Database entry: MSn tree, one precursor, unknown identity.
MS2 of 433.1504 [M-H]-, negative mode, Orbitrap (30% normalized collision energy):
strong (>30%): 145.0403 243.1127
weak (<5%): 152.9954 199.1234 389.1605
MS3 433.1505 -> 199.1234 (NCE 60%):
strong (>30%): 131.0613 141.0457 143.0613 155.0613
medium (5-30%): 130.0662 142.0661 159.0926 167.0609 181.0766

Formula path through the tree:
C23H21N4O5- -(C10H6N2O5)-> C13H15N2-
1. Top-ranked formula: C23H22N4O5
2. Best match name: Tryptoquivaline Q
3. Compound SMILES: CC1(C)NC2N(C1=O)c1ccccc1C2(O)CC(C(=O)O)n1cnc2ccccc2c1=O
